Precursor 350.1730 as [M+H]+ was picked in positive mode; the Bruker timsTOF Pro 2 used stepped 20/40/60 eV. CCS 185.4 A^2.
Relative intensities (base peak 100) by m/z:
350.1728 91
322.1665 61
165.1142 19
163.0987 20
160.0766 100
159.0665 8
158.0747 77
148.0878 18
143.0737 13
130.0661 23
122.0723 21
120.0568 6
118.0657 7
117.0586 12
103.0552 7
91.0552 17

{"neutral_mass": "349.1651", "precursor_ion": "C18H20N7O+", "fragments": "165.1142 C8H13N4+, 163.0987 C8H11N4+, 148.0878 C8H10N3+, 122.0723 C6H8N3+, 91.0552 C7H7+", "formula": "C18H19N7O", "rdbe": "13", "groups": "amide; benzene ring; piperazine", "smiles": "Cc1ccc(-n2cc(C(=O)N3CCN(c4cccnn4)CC3)nn2)cc1"}
